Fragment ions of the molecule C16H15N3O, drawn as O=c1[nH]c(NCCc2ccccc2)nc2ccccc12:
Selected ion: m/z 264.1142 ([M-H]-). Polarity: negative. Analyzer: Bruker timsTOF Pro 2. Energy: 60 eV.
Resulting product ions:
+++, 30-100%: m/z 117.0460 [C7H5N2-]
++, 5-30%: m/z 142.0412 [C8H4N3-]; 115.0297 [C7H3N2-]; 160.0516 [C8H6N3O-]
CCS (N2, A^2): 237.1
